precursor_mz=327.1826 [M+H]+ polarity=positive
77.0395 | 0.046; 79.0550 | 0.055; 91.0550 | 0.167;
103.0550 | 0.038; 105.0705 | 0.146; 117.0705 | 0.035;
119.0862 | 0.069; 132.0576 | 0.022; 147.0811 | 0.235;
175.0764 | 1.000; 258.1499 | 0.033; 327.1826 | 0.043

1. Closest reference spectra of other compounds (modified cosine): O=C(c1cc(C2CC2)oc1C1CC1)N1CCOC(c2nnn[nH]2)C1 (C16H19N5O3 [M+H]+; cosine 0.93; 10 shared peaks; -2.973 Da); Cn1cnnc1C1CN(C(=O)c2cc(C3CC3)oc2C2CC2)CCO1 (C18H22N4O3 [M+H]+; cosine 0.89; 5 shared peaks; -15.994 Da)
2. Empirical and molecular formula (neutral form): C18H22N4O2
3. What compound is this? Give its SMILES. O=C(c1cc(C2CC2)oc1C1CC1)N1CCCC(n2cncn2)C1
4. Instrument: Bruker timsTOF Pro 2
5. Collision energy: 20/40/60 eV combined
6. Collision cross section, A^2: 181.7
